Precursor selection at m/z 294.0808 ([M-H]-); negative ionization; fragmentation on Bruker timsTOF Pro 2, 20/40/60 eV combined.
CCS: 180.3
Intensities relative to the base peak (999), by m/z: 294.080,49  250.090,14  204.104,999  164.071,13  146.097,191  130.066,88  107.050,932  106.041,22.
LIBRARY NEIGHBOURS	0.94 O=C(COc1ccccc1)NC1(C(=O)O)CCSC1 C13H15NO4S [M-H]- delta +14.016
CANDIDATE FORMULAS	C14H17NO4S (+0.8 ppm), C11H16ClF2N3O2 (-6.2 ppm), C12H16F3NO2S (+9.1 ppm), C10H19ClN3O3P (+9.6 ppm), C10H13N7O2S (+9.9 ppm); 38 CHNOPSFCl formulas within 10 ppm
FORMULA	C14H17NO4S
SMILES	Cc1ccccc1OCC(=O)NC1(C(=O)O)CCSC1
